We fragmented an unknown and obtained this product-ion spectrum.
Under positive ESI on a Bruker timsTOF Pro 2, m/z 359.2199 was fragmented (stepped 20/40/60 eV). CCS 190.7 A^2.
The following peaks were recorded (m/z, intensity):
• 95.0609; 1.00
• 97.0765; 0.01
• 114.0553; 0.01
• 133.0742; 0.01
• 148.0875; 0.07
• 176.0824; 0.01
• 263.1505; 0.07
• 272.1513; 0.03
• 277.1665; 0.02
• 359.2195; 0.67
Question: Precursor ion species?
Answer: [M+H]+
Question: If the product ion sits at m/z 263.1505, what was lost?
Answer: C5H8N2
Question: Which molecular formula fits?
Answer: C18H26N6O2
Question: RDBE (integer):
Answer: 9
Question: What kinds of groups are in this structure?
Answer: amide; tertiary amine; morpholine; pyrrolidine; pyrazole
Question: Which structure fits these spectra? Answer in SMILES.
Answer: Cn1cc(C2CN(Cc3ccnn3C)CC2C(=O)N2CCOCC2)cn1
